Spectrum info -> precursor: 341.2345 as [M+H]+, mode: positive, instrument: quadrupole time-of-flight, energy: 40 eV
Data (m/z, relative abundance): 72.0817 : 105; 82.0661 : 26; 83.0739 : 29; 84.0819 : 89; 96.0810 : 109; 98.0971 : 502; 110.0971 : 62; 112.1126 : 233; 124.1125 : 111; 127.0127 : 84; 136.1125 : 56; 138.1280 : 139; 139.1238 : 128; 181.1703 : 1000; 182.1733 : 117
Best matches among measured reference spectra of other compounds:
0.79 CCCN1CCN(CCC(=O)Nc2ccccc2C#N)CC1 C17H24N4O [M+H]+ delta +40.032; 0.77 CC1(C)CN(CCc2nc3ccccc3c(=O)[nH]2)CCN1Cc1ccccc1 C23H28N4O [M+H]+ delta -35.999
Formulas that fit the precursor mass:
C20H28N4O (+2.7 ppm), C12H32N6O3S (+4.6 ppm), C15H28F4N4 (+6.5 ppm); 20 CHNOPSFCl formulas within 10 ppm
Best-fit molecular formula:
C20H28N4O
Peak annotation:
181.1703 C11H21N2+, 139.1238 C8H15N2+, 138.1280 C9H16N+, 124.1125 C8H14N+, 112.1126 C7H14N+, 98.0971 C6H12N+, 96.0810 C6H10N+, 72.0817 C4H10N+
Best-matching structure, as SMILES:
n1(C)c(CN2CCN(C3CCC3)CC(C)C2)nc2ccccc2c1=O
